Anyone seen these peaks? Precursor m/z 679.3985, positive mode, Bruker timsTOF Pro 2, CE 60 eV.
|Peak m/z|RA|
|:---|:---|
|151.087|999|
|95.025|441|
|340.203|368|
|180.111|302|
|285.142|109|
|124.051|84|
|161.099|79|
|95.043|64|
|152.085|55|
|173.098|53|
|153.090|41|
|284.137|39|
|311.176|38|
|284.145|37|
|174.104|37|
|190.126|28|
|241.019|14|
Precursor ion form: [2M+H]+. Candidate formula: C20H25N3O2. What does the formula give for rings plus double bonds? 10. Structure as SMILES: COc1ccc(C2=CCN(C(=O)c3cnn(C(C)(C)C)c3)CC2)cc1.
